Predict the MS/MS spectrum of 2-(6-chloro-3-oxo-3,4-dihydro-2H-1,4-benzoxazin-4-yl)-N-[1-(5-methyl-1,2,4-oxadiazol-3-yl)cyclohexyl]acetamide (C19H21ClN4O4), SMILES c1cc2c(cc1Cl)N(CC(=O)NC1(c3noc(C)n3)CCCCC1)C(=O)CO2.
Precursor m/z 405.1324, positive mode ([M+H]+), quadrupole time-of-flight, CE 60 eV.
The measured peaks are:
<pre>
196.017 4.2 = C9H7ClNO2+
168.022 100.0 = C8H7ClNO+
165.103 7.4 = C9H13N2O+
152.998 4.3
141.011 66.5 = C7H6ClO+
140.027 6.2 = C7H7ClN+
126.995 2.6 = C6H4ClO+
125.016 2.2 = C7H6Cl+
123.092 33.3 = C7H11N2+
113.016 16.9 = C6H6Cl+
111.000 12.4 = C6H4Cl+
106.066 8.3 = C7H8N+
104.051 2.3 = C7H6N+
99.001 2.4 = C5H4Cl+
98.097 17.0 = C6H12N+
96.082 3.6 = C6H10N+
95.061 5.7 = C5H7N2+
81.071 31.4 = C6H9+
79.055 21.4 = C6H7+
77.040 13.5 = C6H5+
</pre>
Ion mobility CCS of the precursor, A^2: 191.4
